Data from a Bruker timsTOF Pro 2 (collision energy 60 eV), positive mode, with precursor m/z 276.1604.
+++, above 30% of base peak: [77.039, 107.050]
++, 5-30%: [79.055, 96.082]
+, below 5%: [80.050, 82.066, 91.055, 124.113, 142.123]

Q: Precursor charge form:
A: [M+H]+
Q: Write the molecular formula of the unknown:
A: C16H21NO3
Q: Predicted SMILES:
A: C1CN(C(=O)Cc2cccc(O)c2)CC12CCCOC2
